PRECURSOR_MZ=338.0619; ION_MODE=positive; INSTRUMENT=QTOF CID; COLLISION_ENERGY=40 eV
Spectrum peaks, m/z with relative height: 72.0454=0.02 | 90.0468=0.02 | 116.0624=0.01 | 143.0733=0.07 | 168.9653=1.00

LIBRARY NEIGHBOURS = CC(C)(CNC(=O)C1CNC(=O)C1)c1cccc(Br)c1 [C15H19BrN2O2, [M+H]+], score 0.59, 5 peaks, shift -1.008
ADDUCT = [M+H]+
NEUTRAL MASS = 337.0538
FORMULA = C13H16BrN5O
FRAGMENTS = 168.9653 C7H6Br+
SMILES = CN(C)C(=O)NCc1cn(Cc2ccc(Br)cc2)nn1
